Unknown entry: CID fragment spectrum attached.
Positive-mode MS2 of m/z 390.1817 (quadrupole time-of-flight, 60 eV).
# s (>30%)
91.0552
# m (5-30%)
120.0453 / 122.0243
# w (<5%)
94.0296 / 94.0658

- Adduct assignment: [M+H]+
- Which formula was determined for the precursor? C23H24N3O3+
- Ion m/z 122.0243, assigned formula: C6H4NO2+
- Fragment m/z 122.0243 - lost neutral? C17H20N2O
- Are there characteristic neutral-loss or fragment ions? 91.0552 = benzyl/tropylium
- Proposed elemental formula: C23H23N3O3
- How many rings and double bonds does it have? 14
- Proposed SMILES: CCCC(NC(=O)c1ccc(NC(=O)c2ccc(=O)[nH]c2)cc1)c1ccccc1
- Identify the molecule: 6-oxo-N-{4-[(1-phenylbutyl)carbamoyl]phenyl}-1,6-dihydropyridine-3-carboxamide
